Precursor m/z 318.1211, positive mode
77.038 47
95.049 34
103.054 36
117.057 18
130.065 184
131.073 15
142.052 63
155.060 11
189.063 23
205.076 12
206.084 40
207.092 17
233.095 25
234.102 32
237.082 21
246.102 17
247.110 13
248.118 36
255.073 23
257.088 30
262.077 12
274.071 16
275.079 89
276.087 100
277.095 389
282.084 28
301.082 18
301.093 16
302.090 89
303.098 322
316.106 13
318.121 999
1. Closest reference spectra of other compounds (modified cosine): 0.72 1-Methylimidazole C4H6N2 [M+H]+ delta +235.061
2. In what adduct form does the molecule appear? [M+H]+
3. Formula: C17H14F3N3
4. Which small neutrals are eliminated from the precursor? CH3 (a methyl radical) to 303.098
5. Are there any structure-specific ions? 77.038 = phenyl
6. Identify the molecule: 2-methyl-3-phenyl-8-(trifluoromethyl)-6,7-dihydro-5H-cyclopenta[d]pyrazolo[1,5-a]pyrimidine
7. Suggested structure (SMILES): c1cccc(-c2c(C)nn3c(C(F)(F)F)c4c(nc23)CCC4)c1
8. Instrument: Orbitrap ID-X, MSn scans merged into one pseudo-MS2
9. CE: NCE 20/40/60 merged
